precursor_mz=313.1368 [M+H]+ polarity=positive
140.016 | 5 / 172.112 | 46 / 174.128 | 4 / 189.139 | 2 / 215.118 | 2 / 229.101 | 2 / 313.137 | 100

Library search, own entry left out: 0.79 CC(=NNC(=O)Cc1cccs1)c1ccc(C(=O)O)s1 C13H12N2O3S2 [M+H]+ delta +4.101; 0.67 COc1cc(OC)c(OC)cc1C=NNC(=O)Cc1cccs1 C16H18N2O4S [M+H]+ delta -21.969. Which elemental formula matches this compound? C18H20N2OS. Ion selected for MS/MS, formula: C18H21N2OS+. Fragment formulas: 174.128 C12H16N+; 172.112 C12H14N+; 140.016 C6H6NOS+. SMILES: CC(=NNC(=O)Cc1cccs1)c1ccc2c(c1)CCCC2. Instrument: Orbitrap ID-X. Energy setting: NCE 20.
